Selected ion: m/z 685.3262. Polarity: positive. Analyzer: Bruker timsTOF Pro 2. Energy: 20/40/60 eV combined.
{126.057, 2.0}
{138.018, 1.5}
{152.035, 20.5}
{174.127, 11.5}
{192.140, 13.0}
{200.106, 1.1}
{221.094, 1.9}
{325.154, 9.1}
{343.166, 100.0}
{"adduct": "[2M+H]+", "neutral_mass": "342.1580", "formula": "C19H22N2O4", "precursor_ion": "C38H45N4O8+", "fragments": "343.166 C19H23N2O4+; 192.140 C12H18NO+; 152.035 C7H6NO3+", "rdbe": "10", "smiles": "C1N(C(=O)c2c[nH]c(=O)cc2OC)CCCC1(CO)c1ccccc1"}
